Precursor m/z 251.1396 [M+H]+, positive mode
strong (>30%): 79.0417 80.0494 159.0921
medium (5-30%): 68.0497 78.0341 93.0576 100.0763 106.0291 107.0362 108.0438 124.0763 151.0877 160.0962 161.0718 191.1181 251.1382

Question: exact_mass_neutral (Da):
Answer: 250.1317
Question: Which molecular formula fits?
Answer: C13H18N2O3
Question: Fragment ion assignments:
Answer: 191.1181 C11H15N2O+; 159.0921 C10H11N2+; 108.0438 C6H6NO+; 107.0362 C6H5NO+; 106.0291 C6H4NO+; 100.0763 C5H10NO+; 80.0494 C5H6N+; 79.0417 C5H5N+
Question: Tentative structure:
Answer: COCC1CC(OC)CN1C(=O)c1ccncc1
Question: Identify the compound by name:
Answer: 4-[(2S,4R)-4-methoxy-2-(methoxymethyl)pyrrolidine-1-carbonyl]pyridine
Question: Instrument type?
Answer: Bruker timsTOF Pro 2
Question: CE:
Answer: 40 eV
Question: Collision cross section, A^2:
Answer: 158.9
